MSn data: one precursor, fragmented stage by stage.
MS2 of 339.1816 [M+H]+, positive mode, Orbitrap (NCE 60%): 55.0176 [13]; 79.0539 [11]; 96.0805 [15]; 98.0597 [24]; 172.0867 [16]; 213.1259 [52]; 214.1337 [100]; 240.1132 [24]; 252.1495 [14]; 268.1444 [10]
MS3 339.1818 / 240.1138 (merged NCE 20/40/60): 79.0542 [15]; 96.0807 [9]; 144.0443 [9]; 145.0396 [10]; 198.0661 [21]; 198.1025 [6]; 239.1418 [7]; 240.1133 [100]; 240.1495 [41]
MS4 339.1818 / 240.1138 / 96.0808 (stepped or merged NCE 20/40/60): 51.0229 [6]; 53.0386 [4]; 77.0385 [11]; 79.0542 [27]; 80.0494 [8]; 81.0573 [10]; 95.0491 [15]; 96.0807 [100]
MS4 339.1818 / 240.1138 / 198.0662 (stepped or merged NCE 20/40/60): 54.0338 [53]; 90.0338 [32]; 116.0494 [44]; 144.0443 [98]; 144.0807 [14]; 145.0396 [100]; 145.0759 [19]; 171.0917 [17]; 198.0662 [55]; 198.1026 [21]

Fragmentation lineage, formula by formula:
C19H23N4O2+, minus C5H9NO gives C14H14N3O+, minus C3H6 gives C11H8N3O+
Provide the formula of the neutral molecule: C19H22N4O2
Resolved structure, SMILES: C1CC(=O)NC(C(=O)Nc2ccc(-c3ncc4n3CCCC4)cc2)C1
